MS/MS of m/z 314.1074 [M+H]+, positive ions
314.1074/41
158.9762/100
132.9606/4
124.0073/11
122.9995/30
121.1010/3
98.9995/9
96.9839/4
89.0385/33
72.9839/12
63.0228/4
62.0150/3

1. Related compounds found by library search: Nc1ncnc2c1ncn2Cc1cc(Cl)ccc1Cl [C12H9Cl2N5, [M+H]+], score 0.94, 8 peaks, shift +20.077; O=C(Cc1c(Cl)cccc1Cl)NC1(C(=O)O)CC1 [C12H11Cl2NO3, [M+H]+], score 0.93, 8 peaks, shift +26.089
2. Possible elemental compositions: C16H21Cl2NO (+0.3 ppm), C9H14F3N5O4 (+1.1 ppm), C13H20N3O2PS (-4.0 ppm); 21 CHNOPSFCl formulas within 5 ppm
3. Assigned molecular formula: C16H21Cl2NO
4. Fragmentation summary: 158.9762 C7H5Cl2+; 122.9995 C7H4Cl+; 89.0385 C7H5+
5. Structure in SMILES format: c1(Cl)cc(CNC(=O)CCC2CCCCC2)ccc1Cl
6. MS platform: Orbitrap ID-X, MSn scans merged into one pseudo-MS2
7. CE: stepped or merged NCE 20/40/45/60
